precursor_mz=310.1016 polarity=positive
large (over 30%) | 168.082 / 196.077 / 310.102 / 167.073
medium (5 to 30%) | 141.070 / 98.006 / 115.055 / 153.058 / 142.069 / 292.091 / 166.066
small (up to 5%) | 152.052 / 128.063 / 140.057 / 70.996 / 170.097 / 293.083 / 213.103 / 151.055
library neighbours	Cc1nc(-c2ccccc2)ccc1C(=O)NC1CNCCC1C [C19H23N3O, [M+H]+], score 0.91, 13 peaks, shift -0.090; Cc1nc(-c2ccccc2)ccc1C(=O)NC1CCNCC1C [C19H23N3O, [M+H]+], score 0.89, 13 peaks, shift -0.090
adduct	[M+H]+
neutral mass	309.0936
formula	C17H15N3OS
precursor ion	C17H16N3OS+
smiles	Cc1ccc(-c2cncc(C(=O)NCc3cscn3)c2)cc1
name	5-(4-methylphenyl)-N-[(1,3-thiazol-4-yl)methyl]pyridine-3-carboxamide
instrument	Bruker timsTOF Pro 2
collision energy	20/40/60 eV combined
ccs	181.3
